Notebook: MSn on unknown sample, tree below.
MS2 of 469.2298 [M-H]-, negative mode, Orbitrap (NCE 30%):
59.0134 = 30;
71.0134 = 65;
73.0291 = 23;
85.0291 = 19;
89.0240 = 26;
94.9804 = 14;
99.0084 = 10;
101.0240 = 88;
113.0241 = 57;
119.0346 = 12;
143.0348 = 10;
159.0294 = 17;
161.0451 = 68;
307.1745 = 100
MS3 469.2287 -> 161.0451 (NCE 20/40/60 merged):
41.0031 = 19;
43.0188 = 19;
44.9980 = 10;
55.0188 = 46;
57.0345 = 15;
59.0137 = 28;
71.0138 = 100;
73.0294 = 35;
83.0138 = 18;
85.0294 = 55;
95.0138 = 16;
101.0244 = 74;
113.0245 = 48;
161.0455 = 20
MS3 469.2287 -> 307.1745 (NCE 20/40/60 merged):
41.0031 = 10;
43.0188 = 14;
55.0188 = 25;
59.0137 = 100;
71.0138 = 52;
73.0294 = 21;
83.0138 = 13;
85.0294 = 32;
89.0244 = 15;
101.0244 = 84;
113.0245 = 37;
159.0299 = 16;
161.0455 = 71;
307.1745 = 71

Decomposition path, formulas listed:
C20H37O12- -(C14H28O7)-> C6H9O5-
C20H37O12- -(C6H10O5)-> C14H27O7-
Which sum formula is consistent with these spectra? C20H38O12
Best-matching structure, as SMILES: CC(C)CCC(O)CCOC1OC(CO)C(O)C(O)C1OC1OC(CO)C(O)C(O)C1O
